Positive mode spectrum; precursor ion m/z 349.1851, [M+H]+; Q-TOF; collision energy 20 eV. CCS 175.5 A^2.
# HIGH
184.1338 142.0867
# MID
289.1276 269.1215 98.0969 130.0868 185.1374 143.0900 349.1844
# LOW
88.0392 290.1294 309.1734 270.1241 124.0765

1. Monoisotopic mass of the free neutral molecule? 348.1773
2. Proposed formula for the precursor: C15H24F3N4O2+
3. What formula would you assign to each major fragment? 309.1734 C15H22FN4O2+, 289.1276 C12H16F3N4O+, 184.1338 C10H18NO2+, 142.0867 C7H12NO2+, 98.0969 C6H12N+
4. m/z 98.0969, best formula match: C6H12N+
5. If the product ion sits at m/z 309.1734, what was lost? F2H2
6. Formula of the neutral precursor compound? C15H23F3N4O2
7. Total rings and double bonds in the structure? 5
8. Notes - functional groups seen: urea, pyrazole, trifluoromethyl
9. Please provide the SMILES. CCCOC1CCCN(C(=O)Nc2cn(C)nc2C(F)(F)F)CC1
